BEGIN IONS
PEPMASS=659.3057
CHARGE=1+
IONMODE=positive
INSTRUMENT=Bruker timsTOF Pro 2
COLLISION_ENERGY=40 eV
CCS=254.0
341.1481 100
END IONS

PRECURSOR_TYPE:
[2M+Na]+
From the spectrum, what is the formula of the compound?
C17H22N2O4
